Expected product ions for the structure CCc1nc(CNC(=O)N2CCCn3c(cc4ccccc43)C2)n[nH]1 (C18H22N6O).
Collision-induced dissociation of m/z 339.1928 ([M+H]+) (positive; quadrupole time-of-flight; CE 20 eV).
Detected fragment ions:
110.0721 [8] / 144.0817 [51] / 153.0780 [79] / 170.0974 [14] / 187.1238 [100] / 213.1029 [82] / 339.1934 [70]
Ion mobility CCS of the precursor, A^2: 176.6
